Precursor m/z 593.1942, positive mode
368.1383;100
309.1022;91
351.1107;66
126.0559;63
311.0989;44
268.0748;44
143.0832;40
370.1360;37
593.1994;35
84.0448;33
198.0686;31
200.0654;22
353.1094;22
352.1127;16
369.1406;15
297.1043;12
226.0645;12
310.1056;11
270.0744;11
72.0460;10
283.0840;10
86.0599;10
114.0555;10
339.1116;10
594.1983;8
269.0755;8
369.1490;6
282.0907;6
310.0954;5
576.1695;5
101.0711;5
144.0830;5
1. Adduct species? [2M+H]+
2. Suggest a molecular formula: C14H17ClN2O3
3. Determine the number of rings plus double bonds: 7
4. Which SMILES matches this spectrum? O=C(N1CCOC(c2cccc(Cl)c2)C1)C1(O)CNC1
5. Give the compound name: 3-[2-(3-chlorophenyl)morpholine-4-carbonyl]azetidin-3-ol
6. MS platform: Bruker timsTOF Pro 2
7. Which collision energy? 40 eV
8. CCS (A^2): 230.1
